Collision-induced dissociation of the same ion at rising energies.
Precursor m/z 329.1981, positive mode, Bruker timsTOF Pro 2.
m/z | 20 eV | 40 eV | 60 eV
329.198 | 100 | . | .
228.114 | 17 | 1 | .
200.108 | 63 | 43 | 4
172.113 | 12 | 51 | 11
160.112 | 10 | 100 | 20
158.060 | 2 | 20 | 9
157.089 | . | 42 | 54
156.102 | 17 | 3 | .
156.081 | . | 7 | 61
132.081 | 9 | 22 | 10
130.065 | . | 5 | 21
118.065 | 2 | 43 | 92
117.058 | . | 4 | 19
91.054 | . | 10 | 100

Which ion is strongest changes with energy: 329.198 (C18H25N4O2+) at the low end, 91.054 (C7H7+) at the high end.
Adduct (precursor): [M+H]+
Deduce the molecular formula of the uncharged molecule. C18H24N4O2
Structural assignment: Cc1ccc(-n2nnc(C(=O)NCC3CCCO3)c2C(C)C)cc1
